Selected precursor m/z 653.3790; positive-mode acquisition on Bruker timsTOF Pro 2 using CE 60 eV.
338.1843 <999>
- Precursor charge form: [2M+Na]+
- neutral_monoisotopic_mass: 315.1947
- What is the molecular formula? C18H25N3O2
- The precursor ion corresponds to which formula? C36H50N6NaO4+
- Label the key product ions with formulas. 338.1843 C18H25N3NaO2+
